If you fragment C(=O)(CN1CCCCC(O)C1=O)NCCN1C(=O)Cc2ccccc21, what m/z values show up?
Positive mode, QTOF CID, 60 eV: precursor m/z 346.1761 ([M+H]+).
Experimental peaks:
peakList = [(67.0549,7.2,"C5H7+"),(70.0657,27.0,"C4H8N+"),(84.0809,2.4,"C5H10N+"),(85.0654,51.7,"C5H9O+"),(86.0970,4.0,"C5H12N+"),(96.0813,11.8,"C6H10N+"),(114.0918,100.0,"C6H12NO+"),(132.0810,5.4,"C9H10N+"),(142.0865,7.1,"C7H12NO2+"),(170.0820,2.4,"C8H12NO3+")]
Ion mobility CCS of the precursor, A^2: 182.2
